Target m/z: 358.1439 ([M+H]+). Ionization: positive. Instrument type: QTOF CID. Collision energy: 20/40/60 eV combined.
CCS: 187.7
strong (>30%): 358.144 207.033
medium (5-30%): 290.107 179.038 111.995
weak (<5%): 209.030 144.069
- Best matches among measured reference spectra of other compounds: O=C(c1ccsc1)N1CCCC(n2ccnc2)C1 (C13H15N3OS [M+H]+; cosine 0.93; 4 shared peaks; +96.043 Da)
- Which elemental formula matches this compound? C18H20ClN5O
- Assign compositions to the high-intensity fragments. 290.107 C15H17ClN3O+; 207.033 C10H8ClN2O+; 179.038 C9H8ClN2+
- Can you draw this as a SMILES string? CCc1nc2ccc(Cl)cn2c1C(=O)N1CCCC(n2ccnc2)C1
